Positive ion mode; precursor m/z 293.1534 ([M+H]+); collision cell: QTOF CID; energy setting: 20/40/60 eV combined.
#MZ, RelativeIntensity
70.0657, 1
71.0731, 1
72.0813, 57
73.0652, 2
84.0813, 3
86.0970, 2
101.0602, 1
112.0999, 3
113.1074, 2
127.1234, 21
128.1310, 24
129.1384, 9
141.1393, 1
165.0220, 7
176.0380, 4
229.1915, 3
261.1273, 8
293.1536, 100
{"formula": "C12H24N2O4S", "smiles": "COC(=O)C(C)CS(=O)(=O)N1CCN(C)C(C)C1C"}
